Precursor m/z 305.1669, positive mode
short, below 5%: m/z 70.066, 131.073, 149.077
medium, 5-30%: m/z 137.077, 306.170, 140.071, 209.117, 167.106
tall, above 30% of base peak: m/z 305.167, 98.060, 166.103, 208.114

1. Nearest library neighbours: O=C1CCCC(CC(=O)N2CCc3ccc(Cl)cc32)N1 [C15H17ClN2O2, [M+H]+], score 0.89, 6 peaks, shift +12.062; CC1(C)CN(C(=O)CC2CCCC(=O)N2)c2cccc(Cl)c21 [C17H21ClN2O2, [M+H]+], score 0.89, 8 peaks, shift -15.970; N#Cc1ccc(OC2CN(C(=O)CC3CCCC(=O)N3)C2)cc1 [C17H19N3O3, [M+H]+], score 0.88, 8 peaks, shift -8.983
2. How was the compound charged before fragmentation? [M+H]+
3. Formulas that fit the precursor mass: C17H21FN2O2 (+3.0 ppm), C14H25FN2O2S (-8.1 ppm), C10H18F2N8O (+8.1 ppm); 25 CHNOPSFCl formulas within 10 ppm
4. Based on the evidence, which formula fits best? C17H21FN2O2
5. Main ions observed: 208.114 C12H15FNO+; 166.103 C10H13FN+; 140.071 C7H10NO2+; 137.077 C9H10F+; 98.060 C5H8NO+
6. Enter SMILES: Cc1cc(F)cc2c1CN(C(=O)CC1CCCC(=O)N1)CC2
7. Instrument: Bruker timsTOF Pro 2
8. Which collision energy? 20/40/60 eV combined
9. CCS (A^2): 179.1
